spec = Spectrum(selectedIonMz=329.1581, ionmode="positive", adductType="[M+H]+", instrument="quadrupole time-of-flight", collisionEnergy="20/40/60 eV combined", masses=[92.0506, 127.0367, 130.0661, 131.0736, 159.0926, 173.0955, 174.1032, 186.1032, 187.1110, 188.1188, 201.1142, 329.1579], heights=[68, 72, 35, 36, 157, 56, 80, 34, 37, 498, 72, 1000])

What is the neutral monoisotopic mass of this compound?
328.1500
Exercise: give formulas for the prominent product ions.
188.1188 C11H14N3+; 174.1032 C10H12N3+; 127.0367 C7H5F2+
What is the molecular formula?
C18H18F2N4
RDBE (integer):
11
Structural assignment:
Cc1cc(C)n(-c2ccc(CNCc3cc(F)ccc3F)cn2)n1
Which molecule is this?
[(2,5-difluorophenyl)methyl]({[6-(3,5-dimethyl-1H-pyrazol-1-yl)pyridin-3-yl]methyl})amine
